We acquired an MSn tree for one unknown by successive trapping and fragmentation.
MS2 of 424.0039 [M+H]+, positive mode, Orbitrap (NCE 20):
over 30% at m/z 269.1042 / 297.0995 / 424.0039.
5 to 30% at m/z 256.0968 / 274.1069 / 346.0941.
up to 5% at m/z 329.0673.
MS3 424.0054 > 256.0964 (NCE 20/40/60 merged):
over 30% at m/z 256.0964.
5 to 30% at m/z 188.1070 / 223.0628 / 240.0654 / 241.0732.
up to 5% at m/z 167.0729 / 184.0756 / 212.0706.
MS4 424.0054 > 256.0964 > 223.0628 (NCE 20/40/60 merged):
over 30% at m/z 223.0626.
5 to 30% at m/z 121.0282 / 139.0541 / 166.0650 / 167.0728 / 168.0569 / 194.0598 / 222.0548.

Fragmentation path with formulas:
C17H15INO4+ -(C2HIO)-> C15H14NO3+ -(CH5O)-> C14H9NO2+
Formula: C17H14INO4
Smiles: CC(C)c1cc2oc(=O)c(I)c(O)c2c(=O)n1-c1ccccc1
